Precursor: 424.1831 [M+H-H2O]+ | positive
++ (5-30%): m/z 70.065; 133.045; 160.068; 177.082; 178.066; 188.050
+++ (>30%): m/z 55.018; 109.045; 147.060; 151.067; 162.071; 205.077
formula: C24H25F2N3O3
fragments: 205.077 C11H10FN2O+; 162.071 C10H9FN+; 151.067 C8H8FN2+; 147.060 C10H8F+; 133.045 C9H6F+; 109.045 C7H6F+; 70.065 C4H8N+; 55.018 C3H3O+
smiles: Cc1cc(-c2noc(CCC(=O)N3CCCC3CC(O)c3ccc(F)cc3)n2)ccc1F
instrument: Orbitrap ID-X
collision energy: NCE 60
